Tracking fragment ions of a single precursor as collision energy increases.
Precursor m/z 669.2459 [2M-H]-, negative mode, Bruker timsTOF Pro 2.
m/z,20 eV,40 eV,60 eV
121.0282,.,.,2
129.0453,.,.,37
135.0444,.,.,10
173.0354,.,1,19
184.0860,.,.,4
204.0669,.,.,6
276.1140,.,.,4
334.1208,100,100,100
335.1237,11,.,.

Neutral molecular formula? C19H17N3O3
Which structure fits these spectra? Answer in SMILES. O=C(c1ccnc2ccncc12)N1CCOC(c2cccc(O)c2)C1
